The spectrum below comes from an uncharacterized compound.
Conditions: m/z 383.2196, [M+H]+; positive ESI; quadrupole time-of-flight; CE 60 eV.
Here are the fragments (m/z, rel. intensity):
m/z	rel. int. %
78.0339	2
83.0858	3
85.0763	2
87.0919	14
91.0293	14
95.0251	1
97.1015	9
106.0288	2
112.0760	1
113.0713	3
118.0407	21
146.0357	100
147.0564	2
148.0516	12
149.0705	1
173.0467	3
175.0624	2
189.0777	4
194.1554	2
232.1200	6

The [M+H]+ assignment implies a neutral mass of 383.2196 - 1.0073 = 382.2123 Da.
54 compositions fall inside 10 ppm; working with C20H26N6O2 (+1.6 ppm; RDBE 11).
Product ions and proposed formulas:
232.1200 C11H14N5O+, loss of C9H13NO
173.0467 C8H5N4O+, loss of C12H22N2O
97.1015 C7H13+, loss of C13H14N6O2
91.0293 C5H3N2+, loss of C15H24N4O2
87.0919 C4H11N2+, loss of C16H16N4O2
The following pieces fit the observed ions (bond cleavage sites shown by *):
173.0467 *C(=O)c1ccc(-n2cncn2)nc1
97.1015 *CC1CCCCC1
87.0919 *N1CCN(*)CC1
The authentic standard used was 2-cyclohexyl-1-{4-[6-(1H-1,2,4-triazol-1-yl)pyridine-3-carbonyl]piperazin-1-yl}ethan-1-one, C20H26N6O2, SMILES O=C(CC1CCCCC1)N1CCN(C(=O)c2ccc(-n3cncn3)nc2)CC1.
